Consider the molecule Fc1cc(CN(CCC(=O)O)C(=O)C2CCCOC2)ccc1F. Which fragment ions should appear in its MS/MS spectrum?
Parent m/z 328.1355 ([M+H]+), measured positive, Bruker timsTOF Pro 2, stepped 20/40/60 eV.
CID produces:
'127.036','100' / '216.084','38' / '328.136','21' / '85.065','16' / '113.060','11' / '156.062','9' / '310.125','6' / '184.097','6' / '67.055','5' / '101.020','5' / '107.029','3' / '198.072','3'
CCS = 170.0
